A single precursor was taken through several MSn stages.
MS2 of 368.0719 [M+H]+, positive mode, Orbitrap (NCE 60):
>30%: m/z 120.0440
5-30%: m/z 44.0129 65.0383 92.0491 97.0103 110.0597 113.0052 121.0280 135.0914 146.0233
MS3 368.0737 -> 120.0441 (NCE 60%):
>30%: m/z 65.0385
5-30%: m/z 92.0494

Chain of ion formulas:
C15H18N3O4S2+ -(C8H12N2O3S2)-> C7H6NO+
{"formula": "C15H17N3O4S2", "smiles": "CCNC(=O)c1ccc(NC(=O)Cc2ccc(S(N)(=O)=O)s2)cc1"}
